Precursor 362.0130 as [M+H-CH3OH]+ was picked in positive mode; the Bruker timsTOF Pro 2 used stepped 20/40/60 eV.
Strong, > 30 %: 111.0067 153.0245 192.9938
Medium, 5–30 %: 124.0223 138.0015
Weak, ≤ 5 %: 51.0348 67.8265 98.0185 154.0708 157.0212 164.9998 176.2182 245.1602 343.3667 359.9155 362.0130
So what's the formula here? C15H14F3NO4S2
Product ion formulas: 192.9938 C7H4F3OS+, 153.0245 C7H7NOS+
Which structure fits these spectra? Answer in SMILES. COC(=O)c1c(NS(=O)(=O)c2ccccc2C(F)(F)F)sc(C)c1C
What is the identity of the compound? methyl 4,5-dimethyl-2-[2-(trifluoromethyl)benzenesulfonamido]thiophene-3-carboxylate
